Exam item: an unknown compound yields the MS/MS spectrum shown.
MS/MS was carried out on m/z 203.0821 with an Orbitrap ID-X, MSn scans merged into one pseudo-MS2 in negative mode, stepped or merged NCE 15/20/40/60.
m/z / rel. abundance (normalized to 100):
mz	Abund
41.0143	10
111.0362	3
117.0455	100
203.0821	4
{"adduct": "[M-H]-", "formula": "C11H12N2O2", "smiles": "CC(Cn1cnc2ccccc21)C(=O)O"}
